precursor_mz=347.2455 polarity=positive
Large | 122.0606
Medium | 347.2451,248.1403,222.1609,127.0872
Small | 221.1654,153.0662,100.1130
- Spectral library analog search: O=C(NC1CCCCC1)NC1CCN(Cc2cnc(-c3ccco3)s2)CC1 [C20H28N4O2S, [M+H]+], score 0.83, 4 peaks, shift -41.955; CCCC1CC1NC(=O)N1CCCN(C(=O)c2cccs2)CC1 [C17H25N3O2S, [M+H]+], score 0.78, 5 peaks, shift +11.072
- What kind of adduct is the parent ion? [M+H]+
- Molecular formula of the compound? C19H30N4O2
- Which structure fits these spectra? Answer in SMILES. Cc1ccc(C(=O)N2CCC(NC(=O)NC3CCCCC3)CC2)n1C
- Instrument: Bruker timsTOF Pro 2
- Which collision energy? 20 eV
- CCS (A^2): 277.4
